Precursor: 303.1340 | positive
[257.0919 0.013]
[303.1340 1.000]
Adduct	[M+H]+
Neutral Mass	302.1267
Formula	C16H18N2O4
Precursor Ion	C16H19N2O4+
Smiles	COc1ccccc1CNC(=O)c1cc(=O)c(OC)cn1C
Instrument	Orbitrap ID-X
Collision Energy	20% (normalized)
